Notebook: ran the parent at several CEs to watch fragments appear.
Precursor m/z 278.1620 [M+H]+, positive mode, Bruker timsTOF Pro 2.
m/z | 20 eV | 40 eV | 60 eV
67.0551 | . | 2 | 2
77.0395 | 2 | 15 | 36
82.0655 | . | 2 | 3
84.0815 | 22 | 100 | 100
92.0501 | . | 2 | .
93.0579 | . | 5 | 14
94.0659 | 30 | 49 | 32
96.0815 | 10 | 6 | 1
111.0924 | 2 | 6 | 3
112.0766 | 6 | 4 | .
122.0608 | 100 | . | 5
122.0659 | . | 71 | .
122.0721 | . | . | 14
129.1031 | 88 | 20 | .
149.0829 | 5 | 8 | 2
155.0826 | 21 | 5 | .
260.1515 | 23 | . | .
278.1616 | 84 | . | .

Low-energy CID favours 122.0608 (C7H8NO+), whereas high-energy CID favours 84.0815 (C5H10N+).
Based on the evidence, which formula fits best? C13H19N5O2
Translate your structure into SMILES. O=C(NC1CCCCNC1=O)C1CCc2[nH]nnc2C1
